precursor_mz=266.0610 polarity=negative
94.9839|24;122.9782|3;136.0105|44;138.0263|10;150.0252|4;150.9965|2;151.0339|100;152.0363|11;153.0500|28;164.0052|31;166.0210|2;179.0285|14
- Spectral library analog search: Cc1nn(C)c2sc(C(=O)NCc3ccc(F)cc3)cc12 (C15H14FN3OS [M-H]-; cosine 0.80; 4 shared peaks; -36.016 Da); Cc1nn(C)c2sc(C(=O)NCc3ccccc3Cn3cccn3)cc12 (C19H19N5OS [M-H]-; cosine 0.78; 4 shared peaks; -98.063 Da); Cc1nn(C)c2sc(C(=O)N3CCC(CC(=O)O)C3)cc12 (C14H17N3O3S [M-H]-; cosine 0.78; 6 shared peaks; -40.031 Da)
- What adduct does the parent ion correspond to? [M-H]-
- What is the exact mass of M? 267.0678
- Which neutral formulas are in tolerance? C11H13N3O3S (+1.9 ppm), C10H18ClNO3S (-4.9 ppm), C6H14ClN7OS (+5.1 ppm), C11H16ClF2NS (+8.5 ppm); 27 CHNOPSFCl formulas within 10 ppm
- Formula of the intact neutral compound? C11H13N3O3S
- Please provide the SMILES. Cc1nn(C)c2sc(C(=O)NC(C)C(=O)O)cc12
- Which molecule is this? 2-({1,3-dimethyl-1H-thieno[2,3-c]pyrazol-5-yl}formamido)propanoic acid
- MS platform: Bruker timsTOF Pro 2
- Collision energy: 40 eV
- CCS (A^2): 169.1
